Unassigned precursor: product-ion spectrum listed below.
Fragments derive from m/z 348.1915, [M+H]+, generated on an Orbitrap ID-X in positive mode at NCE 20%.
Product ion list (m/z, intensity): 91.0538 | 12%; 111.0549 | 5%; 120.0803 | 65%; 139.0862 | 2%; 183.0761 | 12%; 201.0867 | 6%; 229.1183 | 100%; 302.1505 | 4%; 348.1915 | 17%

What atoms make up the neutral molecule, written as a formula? C18H25N3O4
SMILES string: CCOC(=O)NN=C1CCN(Cc2ccccc2)CC1C(=O)OCC
